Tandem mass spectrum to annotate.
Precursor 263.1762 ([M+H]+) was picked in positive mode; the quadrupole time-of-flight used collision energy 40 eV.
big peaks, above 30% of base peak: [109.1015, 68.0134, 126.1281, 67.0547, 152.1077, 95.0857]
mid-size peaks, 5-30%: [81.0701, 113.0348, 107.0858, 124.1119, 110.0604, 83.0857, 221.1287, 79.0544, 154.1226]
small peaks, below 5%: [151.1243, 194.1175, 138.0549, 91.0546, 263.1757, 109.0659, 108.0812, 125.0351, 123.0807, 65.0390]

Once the [M+H]+ adduct is accounted for, M = 263.1762 - 1.0073 = 262.1689 Da.
Only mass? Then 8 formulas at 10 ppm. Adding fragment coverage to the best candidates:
C8H22N8S +0.4 ppm, 69%
C15H22N2O2 +3.0 ppm, 100%
C10H23ClN6 +6.3 ppm, 64%
C8H19FN8O +8.9 ppm, 95%
Most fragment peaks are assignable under C15H22N2O2, so it is kept (+3.0 ppm, RDBE 6).
Fragment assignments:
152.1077 C9H14NO+, loss of C6H9NO
126.1281 C8H16N+, loss of C7H7NO2
124.1119 C8H14N+, loss of C7H9NO2
109.1015 C8H13+, loss of C7H10N2O2
107.0858 C8H11+, loss of C7H12N2O2
95.0857 C7H11+, loss of C8H12N2O2
81.0701 C6H9+, loss of C9H14N2O2
68.0134 C3H2NO+, loss of C12H21NO
67.0547 C5H7+, loss of C10H16N2O2
Substructure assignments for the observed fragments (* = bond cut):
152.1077 *C(=O)N1CC2CCCCC2C1
126.1281 *N1CC2CCCCC2C1
124.1119 *N1CC2CCCCC2C1
109.1015 *CC1CCCCC1C*
The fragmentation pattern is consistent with CC(C)c1cc(C(=O)N2CC3CCCCC3C2)on1, formula C15H22N2O2.
